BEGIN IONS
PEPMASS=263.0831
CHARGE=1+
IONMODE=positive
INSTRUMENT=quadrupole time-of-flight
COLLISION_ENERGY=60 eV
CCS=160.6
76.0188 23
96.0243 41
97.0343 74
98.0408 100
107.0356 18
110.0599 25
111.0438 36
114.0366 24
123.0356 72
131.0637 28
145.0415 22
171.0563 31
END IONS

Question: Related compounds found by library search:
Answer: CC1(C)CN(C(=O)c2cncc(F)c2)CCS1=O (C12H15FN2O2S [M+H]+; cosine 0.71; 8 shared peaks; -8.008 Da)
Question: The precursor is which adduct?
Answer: [M+H]+
Question: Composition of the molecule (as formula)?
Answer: C13H11FN2O3
Question: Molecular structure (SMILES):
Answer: COc1ccc(O)c(NC(=O)c2ccncc2F)c1
